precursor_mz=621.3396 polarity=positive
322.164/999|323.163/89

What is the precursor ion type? [2M+Na]+
Q: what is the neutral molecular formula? C16H21N5O
Precursor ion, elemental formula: C32H42N10NaO2+
Which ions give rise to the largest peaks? 322.164 C16H21N5NaO+
Instrument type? Bruker timsTOF Pro 2
Energy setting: 40 eV
Collision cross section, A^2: 244.7
